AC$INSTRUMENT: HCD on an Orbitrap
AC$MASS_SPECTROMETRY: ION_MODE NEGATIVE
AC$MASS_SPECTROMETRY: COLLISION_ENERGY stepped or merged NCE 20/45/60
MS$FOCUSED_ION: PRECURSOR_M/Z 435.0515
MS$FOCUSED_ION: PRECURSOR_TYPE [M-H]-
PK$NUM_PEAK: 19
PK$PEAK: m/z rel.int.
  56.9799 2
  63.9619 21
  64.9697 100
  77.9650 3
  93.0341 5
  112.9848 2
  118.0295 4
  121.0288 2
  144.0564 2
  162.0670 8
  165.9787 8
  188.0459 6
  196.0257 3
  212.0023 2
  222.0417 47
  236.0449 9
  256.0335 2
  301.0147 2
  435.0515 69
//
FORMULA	C19H20N2O4S3
FRAGMENTS	222.0417 C11H12NS2-, 165.9787 C7H4NS2-, 93.0341 C6H5O-, 64.9697 HO2S-, 63.9619 O2S-
SMILES	c12ccc(CNS(=O)(=O)c3cc(-c4nc(C(C)(C)C)cs4)cs3)cc1OCO2
NAME	N-[(2H-1,3-BENZODIOXOL-5-YL)METHYL]-4-(4-TERT-BUTYL-1,3-THIAZOL-2-YL)THIOPHENE-2-SULFONAMIDE
